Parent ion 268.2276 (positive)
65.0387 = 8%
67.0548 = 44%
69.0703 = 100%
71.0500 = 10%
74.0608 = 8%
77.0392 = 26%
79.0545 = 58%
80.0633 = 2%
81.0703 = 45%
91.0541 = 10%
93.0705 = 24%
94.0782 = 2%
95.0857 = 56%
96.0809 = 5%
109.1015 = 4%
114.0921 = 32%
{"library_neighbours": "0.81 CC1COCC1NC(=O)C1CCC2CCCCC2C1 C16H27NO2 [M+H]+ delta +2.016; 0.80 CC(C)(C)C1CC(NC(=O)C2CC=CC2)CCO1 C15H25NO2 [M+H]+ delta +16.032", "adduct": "[M+H]+", "candidate_formulas": "C16H29NO2 (+1.9 ppm), C9H26FN7O (+7.6 ppm)", "formula": "C16H29NO2", "fragments": "114.0921 C6H12NO+, 95.0857 C7H11+, 93.0705 C7H9+, 81.0703 C6H9+, 79.0545 C6H7+, 77.0392 C6H5+, 69.0703 C5H9+, 67.0548 C5H7+", "rdbe": "3", "smiles": "CCC(CC)C1CC(NC(=O)C2CCCC2)CCO1", "instrument": "Bruker timsTOF Pro 2", "collision_energy": "60 eV", "ccs": "166.7"}
